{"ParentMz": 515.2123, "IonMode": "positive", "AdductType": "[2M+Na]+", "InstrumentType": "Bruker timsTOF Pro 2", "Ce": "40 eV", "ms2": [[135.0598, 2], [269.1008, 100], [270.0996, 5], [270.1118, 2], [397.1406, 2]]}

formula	C12H14N4O2
precursor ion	C24H28N8NaO4+
fragments	269.1008 C12H14N4NaO2+
